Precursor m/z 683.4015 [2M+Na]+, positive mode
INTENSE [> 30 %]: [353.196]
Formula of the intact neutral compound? C18H26N4O2. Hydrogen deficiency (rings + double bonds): 8. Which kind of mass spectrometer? Bruker timsTOF Pro 2. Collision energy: 40 eV. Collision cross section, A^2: 271.4.
